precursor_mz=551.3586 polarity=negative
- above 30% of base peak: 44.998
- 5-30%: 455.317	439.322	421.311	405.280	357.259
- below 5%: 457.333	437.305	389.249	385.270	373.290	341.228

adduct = [M+HCOO]-
neutral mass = 506.3607
formula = C30H50O6
fragments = 457.333 C29H45O4-; 455.317 C29H43O4-; 439.322 C29H43O3-; 421.311 C29H41O2-; 405.280 C28H37O2-
rdbe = 6
class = Lipids and lipid-like molecules / Prenol lipids
np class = Terpenoids > Triterpenoids
smiles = CC1(C)CC2C3=CCC4C5(C)CCC(O)C(C)(CO)C5CCC4(C)C3(C)CC(O)C2(CO)C(O)C1O
instrument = Orbitrap ID-X
collision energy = 60% (normalized)
